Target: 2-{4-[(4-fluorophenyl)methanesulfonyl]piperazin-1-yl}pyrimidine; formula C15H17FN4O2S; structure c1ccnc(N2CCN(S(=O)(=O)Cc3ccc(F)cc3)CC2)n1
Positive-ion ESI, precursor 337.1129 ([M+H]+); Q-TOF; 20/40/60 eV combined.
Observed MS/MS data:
mass/charge = 83.0299 109.0457 122.0720 163.0987 273.1520 337.1142
intensity = 64 1000 31 106 155 62
annotation = - [C7H6F+] - - - [C15H18FN4O2S+]
Ion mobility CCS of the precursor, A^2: 170.5
